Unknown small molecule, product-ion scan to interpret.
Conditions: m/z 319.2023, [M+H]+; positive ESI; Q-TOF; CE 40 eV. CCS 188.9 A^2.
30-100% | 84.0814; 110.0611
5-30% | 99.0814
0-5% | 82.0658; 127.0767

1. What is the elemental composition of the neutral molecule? C18H26N2O3
2. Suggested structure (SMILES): Cc1cnccc1OC1CCN(C(=O)C2CCCOC2C)CC1
